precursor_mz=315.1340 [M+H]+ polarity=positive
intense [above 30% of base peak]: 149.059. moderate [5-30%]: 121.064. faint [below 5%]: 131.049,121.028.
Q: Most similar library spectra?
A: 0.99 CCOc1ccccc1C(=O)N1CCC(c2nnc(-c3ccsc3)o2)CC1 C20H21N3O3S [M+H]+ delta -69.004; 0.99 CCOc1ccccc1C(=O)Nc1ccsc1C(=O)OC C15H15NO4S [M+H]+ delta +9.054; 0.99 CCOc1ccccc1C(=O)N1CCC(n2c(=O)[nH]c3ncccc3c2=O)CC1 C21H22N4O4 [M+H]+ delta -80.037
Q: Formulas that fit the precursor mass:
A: C17H18N2O4 (+0.2 ppm), C12H21F3N2O2S (-2.7 ppm), C12H18F4N2O3 (+4.4 ppm); 24 CHNOPSFCl formulas within 5 ppm
Q: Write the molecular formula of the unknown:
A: C17H18N2O4
Q: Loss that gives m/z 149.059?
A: C8H10N2O2
Q: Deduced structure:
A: CCOc1ccccc1C(=O)NN1C(=O)C2CC=CCC2C1=O
Q: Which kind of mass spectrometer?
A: Orbitrap ID-X
Q: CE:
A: NCE 20
